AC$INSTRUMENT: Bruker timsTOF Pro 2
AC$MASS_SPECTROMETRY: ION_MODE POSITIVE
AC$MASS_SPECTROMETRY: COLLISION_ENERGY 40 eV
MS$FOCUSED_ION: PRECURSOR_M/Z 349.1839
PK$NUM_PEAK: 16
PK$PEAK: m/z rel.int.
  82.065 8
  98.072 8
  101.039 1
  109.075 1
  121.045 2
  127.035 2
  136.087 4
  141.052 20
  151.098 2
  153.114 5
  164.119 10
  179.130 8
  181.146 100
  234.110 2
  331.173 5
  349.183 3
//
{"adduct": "[M+H]+", "precursor_ion": "C18H23F2N4O+", "formula": "C18H22F2N4O", "groups": "amide; benzene ring; piperidine; aryl fluoride", "smiles": "CCn1cnnc1C1CCN(C(=O)CCc2cccc(F)c2F)CC1"}
